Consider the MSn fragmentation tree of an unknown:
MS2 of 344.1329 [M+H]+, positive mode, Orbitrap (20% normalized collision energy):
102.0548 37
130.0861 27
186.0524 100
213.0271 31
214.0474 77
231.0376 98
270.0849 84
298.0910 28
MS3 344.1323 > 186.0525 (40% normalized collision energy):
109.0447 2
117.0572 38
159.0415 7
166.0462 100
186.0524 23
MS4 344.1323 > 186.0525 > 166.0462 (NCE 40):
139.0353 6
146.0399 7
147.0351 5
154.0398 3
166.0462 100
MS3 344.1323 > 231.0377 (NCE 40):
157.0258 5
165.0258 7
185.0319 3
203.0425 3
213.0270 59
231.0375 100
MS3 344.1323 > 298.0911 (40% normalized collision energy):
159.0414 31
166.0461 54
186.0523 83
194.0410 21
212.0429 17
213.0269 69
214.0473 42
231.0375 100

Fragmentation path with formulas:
C14H17F3N5O2+ -(C2H6O)-> C12H11F3N5O+
formula: C14H16F3N5O2
smiles: C(CNC(=O)c1nnn(-c2ccc(C(F)(F)F)cc2)n1)COCC
